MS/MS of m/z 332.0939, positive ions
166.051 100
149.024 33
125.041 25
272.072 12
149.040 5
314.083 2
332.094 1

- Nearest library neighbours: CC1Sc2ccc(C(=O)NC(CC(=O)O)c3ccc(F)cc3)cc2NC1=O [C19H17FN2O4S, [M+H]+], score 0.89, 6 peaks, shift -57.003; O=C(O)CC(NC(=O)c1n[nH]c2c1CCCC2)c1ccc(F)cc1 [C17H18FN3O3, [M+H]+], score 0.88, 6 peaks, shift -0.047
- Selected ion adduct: [M+H]+
- Molecular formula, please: C17H14FNO5
- Main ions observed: 272.072 C15H11FNO3+, 149.040 C9H6FO+, 149.024 C8H5O3+
- What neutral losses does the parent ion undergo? C2H4O2 (acetic acid) to 272.072
- Structure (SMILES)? O=C(O)CC(NC(=O)c1cccc2c1OCO2)c1ccc(F)cc1
- Instrument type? Bruker timsTOF Pro 2
- Which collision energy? 20 eV
- Collision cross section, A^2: 172.0
